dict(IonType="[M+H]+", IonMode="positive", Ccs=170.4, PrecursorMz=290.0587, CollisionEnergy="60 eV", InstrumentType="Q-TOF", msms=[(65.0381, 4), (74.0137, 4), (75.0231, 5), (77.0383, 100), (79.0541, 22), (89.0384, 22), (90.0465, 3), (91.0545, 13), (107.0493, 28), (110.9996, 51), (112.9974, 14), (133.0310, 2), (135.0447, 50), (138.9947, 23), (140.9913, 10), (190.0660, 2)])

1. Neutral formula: C15H12ClNO3
2. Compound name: 3-{[(3-chlorophenyl)formamido]methyl}benzoic acid
3. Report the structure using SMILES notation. C(=O)(O)c1cccc(CNC(=O)c2cccc(Cl)c2)c1
